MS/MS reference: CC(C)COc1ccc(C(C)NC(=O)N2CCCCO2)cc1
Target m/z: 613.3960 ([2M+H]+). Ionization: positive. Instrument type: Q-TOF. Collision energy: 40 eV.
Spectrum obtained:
114.0557	6 C5H8NO2+
121.0654	24 C8H9O+
131.0821	7 C5H11N2O2+
157.0975	100 C7H13N2O2+
177.1283	75 C12H17O+
307.2029	14 C17H27N2O3+
